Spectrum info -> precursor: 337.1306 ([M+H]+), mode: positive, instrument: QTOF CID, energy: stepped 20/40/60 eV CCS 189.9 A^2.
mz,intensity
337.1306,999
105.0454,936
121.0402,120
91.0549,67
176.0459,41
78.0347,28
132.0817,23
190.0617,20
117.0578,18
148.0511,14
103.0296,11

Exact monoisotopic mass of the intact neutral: 336.1222. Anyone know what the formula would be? C18H16N4O3. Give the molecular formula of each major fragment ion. 176.0459 C8H6N3O2+; 91.0549 C7H7+. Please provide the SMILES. CN1C(=O)COC(c2nc(-c3ccncc3)no2)C1c1ccccc1.
